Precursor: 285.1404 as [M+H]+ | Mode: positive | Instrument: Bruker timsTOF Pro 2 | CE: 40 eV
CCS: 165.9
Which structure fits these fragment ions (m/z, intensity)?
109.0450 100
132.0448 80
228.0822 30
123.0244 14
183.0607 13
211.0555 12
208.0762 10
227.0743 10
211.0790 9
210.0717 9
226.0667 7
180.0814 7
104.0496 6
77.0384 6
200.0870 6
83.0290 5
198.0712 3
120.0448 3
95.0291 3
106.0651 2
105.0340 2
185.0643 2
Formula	C17H17FN2O
Smiles	c1cc(F)cc(CNc2ccccc2C(=O)NC2CC2)c1
Name	N-cyclopropyl-2-{[(3-fluorophenyl)methyl]amino}benzamide
